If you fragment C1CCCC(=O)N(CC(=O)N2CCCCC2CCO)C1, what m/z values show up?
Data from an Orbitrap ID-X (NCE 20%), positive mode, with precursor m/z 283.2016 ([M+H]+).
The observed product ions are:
1) m/z: 126.0910; Int: 15 <C7H12NO+>
2) m/z: 130.1223; Int: 25 <C7H16NO+>
3) m/z: 154.0859; Int: 100 <C8H12NO2+>
4) m/z: 283.2018; Int: 7 <C15H27N2O3+>
